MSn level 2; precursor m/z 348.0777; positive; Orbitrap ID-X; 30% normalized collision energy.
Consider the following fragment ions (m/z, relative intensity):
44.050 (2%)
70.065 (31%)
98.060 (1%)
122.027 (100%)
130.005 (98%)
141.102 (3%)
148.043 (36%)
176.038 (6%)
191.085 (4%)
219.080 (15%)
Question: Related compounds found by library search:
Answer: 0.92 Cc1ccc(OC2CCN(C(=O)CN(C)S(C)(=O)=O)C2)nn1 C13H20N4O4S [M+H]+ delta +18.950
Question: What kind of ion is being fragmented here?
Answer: [M+H]+
Question: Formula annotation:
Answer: C13H18ClN3O4S
Question: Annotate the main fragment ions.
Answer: 130.005 C5H5ClNO+; 122.027 C3H8NO2S+; 70.065 C4H8N+
Question: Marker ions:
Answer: 70.065 = pyrrolinium (proline/pyrrolidine immonium)
Question: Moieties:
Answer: amide, sulfonamide, pyridine, pyrrolidine, aryl chloride
Question: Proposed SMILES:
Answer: CN(CC(=O)N1CCC(Oc2ccncc2Cl)C1)S(C)(=O)=O
